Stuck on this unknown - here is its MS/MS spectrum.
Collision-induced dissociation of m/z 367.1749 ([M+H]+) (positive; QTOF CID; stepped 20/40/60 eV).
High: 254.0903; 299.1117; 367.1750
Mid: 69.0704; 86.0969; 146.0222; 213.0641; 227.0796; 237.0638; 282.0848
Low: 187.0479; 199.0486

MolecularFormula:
C18H21F3N4O
Can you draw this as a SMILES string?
Cc1nn(-c2ccc(C(F)(F)F)cn2)c(C)c1CC(=O)NC(C)C1CC1
